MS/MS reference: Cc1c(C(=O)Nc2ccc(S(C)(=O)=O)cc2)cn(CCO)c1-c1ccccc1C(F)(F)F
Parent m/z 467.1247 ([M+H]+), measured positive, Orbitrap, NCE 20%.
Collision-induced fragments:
270.111:100 <C14H15F3NO+>
296.090:11
467.126:9 <C22H22F3N2O4S+>
